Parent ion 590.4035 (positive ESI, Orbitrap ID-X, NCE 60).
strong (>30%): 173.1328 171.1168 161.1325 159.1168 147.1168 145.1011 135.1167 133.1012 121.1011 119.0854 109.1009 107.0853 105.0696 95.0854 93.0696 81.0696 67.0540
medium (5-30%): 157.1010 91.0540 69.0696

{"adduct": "[M+NH4]+", "formula": "C34H52O7", "fragments": "121.1011 C9H13+, 119.0854 C9H11+, 107.0853 C8H11+, 95.0854 C7H11+, 93.0696 C7H9+", "np_class": "Terpenoids; Triterpenoids; Lanostane, Tirucallane and Euphane triterpenoids", "smiles": "C=C(CCC(C)C1CCC2(C)C3=C(CC(O)C12C)C1(C)CCC(OC(=O)CC(=O)O)C(C)(C)C1CC3)C(C)C(=O)O"}
